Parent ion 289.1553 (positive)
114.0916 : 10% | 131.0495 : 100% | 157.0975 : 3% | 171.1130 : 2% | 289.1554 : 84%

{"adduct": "[M+H]+", "neutral_mass": "288.1474", "formula": "C16H20N2O3", "groups": "amide, tertiary amine, benzene ring, morpholine, furan", "smiles": "CCN1CCOC(C(=O)NCc2cc3ccccc3o2)C1", "instrument": "Bruker timsTOF Pro 2", "collision_energy": "20 eV", "ccs": "172.4"}
